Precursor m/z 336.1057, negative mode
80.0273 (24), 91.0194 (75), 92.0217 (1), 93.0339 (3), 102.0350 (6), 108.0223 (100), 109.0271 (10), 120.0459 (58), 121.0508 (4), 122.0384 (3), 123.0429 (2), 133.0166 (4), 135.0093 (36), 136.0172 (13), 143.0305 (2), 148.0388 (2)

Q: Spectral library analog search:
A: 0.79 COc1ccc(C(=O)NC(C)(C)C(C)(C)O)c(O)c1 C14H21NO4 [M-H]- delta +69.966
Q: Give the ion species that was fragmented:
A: [M-H]-
Q: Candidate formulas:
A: C17H17F2NO4 (+1.2 ppm), C12H20F5NO2S (-1.5 ppm), C14H18F3NO5 (-2.2 ppm), C11H22ClF2NO6 (+7.7 ppm), C17H18ClF2N3 (-8.2 ppm); 63 CHNOPSFCl formulas within 10 ppm
Q: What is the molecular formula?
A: C17H17F2NO4
Q: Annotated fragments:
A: 135.0093 C7H3O3-; 120.0459 C7H6NO-; 102.0350 C7H4N-; 91.0194 C6H3O-; 80.0273 C5H4O-
Q: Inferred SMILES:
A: COc1ccc(C(=O)NC(C)c2ccc(OC(F)F)cc2)c(O)c1
Q: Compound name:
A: N-{1-[4-(difluoromethoxy)phenyl]ethyl}-2-hydroxy-4-methoxybenzamide
Q: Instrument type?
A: Bruker timsTOF Pro 2
Q: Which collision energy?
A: 60 eV
Q: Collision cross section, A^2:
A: 183.1
